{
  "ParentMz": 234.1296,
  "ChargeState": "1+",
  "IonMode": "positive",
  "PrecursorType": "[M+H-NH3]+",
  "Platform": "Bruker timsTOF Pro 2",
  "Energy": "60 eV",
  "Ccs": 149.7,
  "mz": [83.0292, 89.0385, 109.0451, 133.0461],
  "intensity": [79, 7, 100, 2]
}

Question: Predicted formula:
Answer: C14H19FN2O
Question: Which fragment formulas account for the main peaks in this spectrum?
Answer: 109.0451 C7H6F+, 89.0385 C7H5+
Question: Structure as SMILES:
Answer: O=C(CCCN)N(Cc1cccc(F)c1)C1CC1
